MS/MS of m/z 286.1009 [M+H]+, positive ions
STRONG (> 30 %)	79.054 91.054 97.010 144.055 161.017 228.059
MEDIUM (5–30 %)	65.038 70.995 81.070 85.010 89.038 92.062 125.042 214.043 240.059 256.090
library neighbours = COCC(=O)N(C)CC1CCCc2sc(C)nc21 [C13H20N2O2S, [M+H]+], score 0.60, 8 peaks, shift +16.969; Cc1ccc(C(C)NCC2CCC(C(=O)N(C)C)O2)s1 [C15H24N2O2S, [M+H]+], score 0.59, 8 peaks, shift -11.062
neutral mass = 285.0936
formula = C15H15N3OS
smiles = c1ccc2c(-c3nc(C4CCOCC4)cs3)n[nH]c2c1
instrument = Orbitrap ID-X
collision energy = NCE 60%
